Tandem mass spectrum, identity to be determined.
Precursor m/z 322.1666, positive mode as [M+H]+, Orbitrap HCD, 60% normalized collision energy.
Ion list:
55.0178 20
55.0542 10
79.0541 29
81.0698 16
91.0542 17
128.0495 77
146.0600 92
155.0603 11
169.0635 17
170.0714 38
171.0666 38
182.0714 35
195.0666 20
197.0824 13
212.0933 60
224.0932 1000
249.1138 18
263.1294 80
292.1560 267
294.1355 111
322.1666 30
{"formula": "C18H19N5O", "smiles": "c1cccc(-c2cc(N3CCC4(CCO4)CC3)n3ncnc3n2)c1"}
